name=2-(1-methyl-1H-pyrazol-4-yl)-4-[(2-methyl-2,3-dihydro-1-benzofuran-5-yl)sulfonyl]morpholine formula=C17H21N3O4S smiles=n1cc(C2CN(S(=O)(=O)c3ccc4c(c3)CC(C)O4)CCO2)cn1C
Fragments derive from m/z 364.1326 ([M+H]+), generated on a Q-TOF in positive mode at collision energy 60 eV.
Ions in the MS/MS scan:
77.039: 49% = C6H5+, 79.054: 64% = C6H7+, 80.049: 22% = C5H6N+, 83.061: 14% = C4H7N2+, 91.054: 8% = C7H7+, 95.061: 45% = C5H7N2+, 103.054: 54% = C8H7+, 105.045: 18% = C6H5N2+
105.070: 43% = C8H9+, 107.049: 12% = C7H7O+, 107.061: 56% = C6H7N2+, 109.076: 47% = C6H9N2+, 111.055: 39% = C5H7N2O+, 115.054: 7% = C9H7+, 119.060: 16% = C7H7N2+, 120.056: 13% = C6H6N3+
121.064: 21% = C8H9O+, 133.065: 100% = C9H9O+, 136.087: 88% = C7H10N3+, 149.060: 43%
